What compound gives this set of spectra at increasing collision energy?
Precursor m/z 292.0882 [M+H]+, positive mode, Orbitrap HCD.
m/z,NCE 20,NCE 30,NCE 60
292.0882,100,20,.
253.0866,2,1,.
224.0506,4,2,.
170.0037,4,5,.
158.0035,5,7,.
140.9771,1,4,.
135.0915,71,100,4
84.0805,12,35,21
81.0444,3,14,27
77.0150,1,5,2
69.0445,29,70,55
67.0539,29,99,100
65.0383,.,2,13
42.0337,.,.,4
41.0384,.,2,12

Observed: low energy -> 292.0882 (C11H19ClN3O2S+) base peak; high energy -> 67.0539 (C5H7+) base peak.
1. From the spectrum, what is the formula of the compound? C11H18ClN3O2S
2. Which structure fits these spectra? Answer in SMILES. C1(Cn2cccn2)CC(NS(=O)(=O)CCCCl)C1
